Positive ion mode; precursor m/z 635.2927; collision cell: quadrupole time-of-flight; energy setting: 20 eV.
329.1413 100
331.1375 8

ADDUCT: [2M+Na]+
FORMULA: C15H22N4OS
